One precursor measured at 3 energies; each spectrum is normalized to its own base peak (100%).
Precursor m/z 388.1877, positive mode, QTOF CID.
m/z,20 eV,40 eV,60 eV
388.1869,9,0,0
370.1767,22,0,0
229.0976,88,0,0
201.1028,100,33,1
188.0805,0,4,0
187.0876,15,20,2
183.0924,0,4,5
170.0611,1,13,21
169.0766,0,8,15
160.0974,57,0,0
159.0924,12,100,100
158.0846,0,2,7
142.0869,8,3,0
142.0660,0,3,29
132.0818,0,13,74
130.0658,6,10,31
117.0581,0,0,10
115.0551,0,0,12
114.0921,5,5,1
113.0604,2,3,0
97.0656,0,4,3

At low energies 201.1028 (C12H13N2O+) dominates the spectrum; 159.0924 (C10H11N2+) does so at high energies.
Q: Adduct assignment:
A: [M+H]+
Q: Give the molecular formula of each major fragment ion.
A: 370.1767 C20H24N3O4+, 229.0976 C13H13N2O2+, 201.1028 C12H13N2O+, 187.0876 C11H11N2O+, 170.0611 C11H8NO+, 169.0766 C11H9N2+, 160.0974 C7H14NO3+, 159.0924 C10H11N2+
Q: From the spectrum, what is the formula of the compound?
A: C20H25N3O5
Q: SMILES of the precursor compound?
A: CC(=O)NC(Cc1c[nH]c2ccccc12)C(=O)NCC1(C(=O)O)CCOCC1
